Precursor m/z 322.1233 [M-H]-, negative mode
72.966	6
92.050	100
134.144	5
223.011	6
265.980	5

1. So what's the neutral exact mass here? 323.1304
2. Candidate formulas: C15H21N3O3S (+0.7 ppm), C16H22NO4P (+6.0 ppm), C11H21N3O8 (-7.1 ppm); 42 CHNOPSFCl formulas within 10 ppm
3. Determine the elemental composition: C15H21N3O3S
4. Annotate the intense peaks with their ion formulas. 92.050 C6H6N-
5. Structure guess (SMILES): CC1(NC(=O)Nc2ccc(C3CCC3)cn2)CCS(=O)(=O)C1
6. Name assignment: 1-(5-cyclobutylpyridin-2-yl)-3-(3-methyl-1,1-dioxo-1lambda6-thiolan-3-yl)urea
7. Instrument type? Bruker timsTOF Pro 2
8. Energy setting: 20/40/60 eV combined
9. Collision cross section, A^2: 207.0
